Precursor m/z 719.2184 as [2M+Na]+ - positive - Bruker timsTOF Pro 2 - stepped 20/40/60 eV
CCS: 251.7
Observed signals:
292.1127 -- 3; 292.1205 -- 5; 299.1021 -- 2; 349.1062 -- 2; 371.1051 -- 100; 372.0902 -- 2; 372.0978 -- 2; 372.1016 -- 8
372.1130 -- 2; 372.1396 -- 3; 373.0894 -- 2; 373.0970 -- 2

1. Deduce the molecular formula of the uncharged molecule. C17H20N2O4S
2. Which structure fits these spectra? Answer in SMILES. Cc1ccc(C(C)NC(=O)c2ccc3c(c2)CCN3S(C)(=O)=O)o1
